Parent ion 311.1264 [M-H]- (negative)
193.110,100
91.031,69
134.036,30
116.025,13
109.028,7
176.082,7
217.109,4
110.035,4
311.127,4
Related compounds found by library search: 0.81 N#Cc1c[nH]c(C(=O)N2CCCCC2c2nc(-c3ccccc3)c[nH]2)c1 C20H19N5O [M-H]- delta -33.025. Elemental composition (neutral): C15H16N6O2. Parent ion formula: C15H15N6O2-. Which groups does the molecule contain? amide; nitrile; piperidine. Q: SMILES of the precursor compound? C1(NC(=O)c2cc(C#N)c[nH]2)CCCN(c2ncc[nH]c2=O)C1. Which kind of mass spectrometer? Bruker timsTOF Pro 2. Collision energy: 40 eV. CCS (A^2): 171.8.
